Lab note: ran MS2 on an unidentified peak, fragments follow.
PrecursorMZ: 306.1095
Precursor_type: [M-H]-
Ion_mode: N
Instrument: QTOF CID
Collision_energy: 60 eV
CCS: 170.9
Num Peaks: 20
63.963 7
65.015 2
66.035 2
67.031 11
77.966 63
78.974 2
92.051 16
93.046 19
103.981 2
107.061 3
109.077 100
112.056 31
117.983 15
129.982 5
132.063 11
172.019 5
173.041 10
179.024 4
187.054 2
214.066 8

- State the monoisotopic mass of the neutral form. 307.1166
- Can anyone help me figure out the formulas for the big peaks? 112.056 C6H7FN-; 109.077 C6H9N2-; 77.966 NO2S-
- The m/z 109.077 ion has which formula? C6H9N2-
- For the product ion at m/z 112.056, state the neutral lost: C6H11FN2O2S
- Molecular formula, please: C12H19F2N3O2S
- What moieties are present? sulfonamide, pyrazole
- What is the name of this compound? N-(4,4-difluorocyclohexyl)-1-(propan-2-yl)-1H-pyrazole-4-sulfonamide
- Deduced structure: CC(C)n1cc(S(=O)(=O)NC2CCC(F)(F)CC2)cn1
